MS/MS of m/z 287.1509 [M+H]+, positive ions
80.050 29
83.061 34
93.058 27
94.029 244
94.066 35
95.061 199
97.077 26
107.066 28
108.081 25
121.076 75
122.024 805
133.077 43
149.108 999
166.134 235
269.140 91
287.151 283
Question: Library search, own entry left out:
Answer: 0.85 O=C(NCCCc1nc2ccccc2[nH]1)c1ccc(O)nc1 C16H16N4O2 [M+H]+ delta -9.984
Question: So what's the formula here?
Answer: C15H18N4O2
Question: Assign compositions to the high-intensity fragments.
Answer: 269.140 C15H17N4O+; 166.134 C9H16N3+; 149.108 C9H13N2+; 133.077 C8H9N2+; 122.024 C6H4NO2+; 121.076 C7H9N2+; 95.061 C5H7N2+; 94.029 C5H4NO+
Question: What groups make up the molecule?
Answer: amide, pyridine, piperidine, pyrazole
Question: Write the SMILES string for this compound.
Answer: Cn1nccc1C1CCCCN1C(=O)c1ccc[nH]c1=O
Question: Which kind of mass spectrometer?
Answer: Bruker timsTOF Pro 2
Question: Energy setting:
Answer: stepped 20/40/60 eV
Question: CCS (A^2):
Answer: 172.2
